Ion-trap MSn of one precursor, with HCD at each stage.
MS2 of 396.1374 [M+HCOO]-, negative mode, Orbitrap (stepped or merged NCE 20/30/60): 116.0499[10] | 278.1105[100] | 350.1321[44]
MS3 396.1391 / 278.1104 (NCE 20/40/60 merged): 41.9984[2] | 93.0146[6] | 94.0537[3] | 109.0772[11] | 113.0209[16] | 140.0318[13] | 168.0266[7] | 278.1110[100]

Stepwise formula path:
C18H20F2N3O5-, minus CH7FO5 gives C17H13FN3-
Question: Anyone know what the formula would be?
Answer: C17H19F2N3O3
Question: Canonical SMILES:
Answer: Cc1nn(C)c(C)c1C(=O)N(CCC(=O)O)Cc1ccc(F)c(F)c1
Question: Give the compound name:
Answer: 3-{N-[(3,4-difluorophenyl)methyl]-1-(1,3,5-trimethyl-1H-pyrazol-4-yl)formamido}propanoic acid
